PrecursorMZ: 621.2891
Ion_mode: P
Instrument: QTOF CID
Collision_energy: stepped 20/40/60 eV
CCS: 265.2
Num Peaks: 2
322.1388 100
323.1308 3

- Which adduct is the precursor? [2M+Na]+
- State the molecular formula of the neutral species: C14H17N7O
- Major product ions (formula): 322.1388 C14H17N7NaO+
